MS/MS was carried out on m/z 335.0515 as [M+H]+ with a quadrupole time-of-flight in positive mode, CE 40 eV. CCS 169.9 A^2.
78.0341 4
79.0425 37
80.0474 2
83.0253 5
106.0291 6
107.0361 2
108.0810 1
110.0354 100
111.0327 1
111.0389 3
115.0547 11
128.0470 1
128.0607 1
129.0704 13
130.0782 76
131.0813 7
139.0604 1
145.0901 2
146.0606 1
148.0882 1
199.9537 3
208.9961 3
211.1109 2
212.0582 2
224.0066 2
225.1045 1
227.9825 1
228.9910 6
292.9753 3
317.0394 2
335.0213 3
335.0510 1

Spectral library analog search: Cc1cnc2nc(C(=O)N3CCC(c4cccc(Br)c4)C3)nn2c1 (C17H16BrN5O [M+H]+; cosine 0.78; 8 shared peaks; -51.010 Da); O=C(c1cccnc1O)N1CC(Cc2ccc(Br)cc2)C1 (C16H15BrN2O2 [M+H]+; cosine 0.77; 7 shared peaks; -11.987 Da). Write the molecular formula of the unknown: C14H15BrN4O. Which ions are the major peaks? 130.0782 C10H10+; 129.0704 C10H9+; 115.0547 C9H7+; 110.0354 C4H4N3O+. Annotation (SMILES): Cc1cc2c(cc1Br)CN(C(=O)c1ncn(C)n1)CC2. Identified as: 7-bromo-6-methyl-2-(1-methyl-1H-1,2,4-triazole-3-carbonyl)-1,2,3,4-tetrahydroisoquinoline.
